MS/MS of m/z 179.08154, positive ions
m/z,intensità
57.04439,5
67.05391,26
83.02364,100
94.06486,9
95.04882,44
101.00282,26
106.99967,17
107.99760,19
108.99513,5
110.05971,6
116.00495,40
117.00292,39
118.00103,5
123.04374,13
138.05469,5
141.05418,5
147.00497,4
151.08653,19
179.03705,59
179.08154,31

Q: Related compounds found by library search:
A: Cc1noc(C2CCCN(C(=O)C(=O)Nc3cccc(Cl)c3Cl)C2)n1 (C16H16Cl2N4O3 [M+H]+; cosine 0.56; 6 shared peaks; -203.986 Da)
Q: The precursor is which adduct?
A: [M+H-H2O]+
Q: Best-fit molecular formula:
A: C9H12N2O3
Q: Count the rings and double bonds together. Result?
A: 5
Q: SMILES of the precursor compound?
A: C1(C)(C)C(C(=O)O)C1c1nc(C)no1
Q: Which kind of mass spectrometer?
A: Orbitrap ID-X
Q: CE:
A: NCE 20
